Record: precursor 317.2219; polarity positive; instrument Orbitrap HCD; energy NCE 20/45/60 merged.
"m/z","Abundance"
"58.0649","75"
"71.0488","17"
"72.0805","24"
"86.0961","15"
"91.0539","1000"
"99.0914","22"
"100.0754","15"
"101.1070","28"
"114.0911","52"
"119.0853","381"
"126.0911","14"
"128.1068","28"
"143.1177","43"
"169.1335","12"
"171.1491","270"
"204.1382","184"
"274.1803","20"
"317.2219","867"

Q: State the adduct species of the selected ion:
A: [M+H]+
Q: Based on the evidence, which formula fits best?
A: C19H28N2O2
Q: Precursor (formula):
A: C19H29N2O2+
Q: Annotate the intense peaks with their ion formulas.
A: 204.1382 C13H18NO+; 171.1491 C9H19N2O+; 143.1177 C7H15N2O+; 119.0853 C9H11+; 114.0911 C6H12NO+; 91.0539 C7H7+; 58.0649 C3H8N+
Q: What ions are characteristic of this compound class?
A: 91.0539 = benzyl/tropylium
Q: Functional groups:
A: amide, tertiary amine, benzene ring
Q: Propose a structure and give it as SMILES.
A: CCC(C(=O)N1CCCN(C2CCOC2)CC1)c1ccccc1
Q: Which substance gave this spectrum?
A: 1-[4-(oxolan-3-yl)-1,4-diazepan-1-yl]-2-phenylbutan-1-one
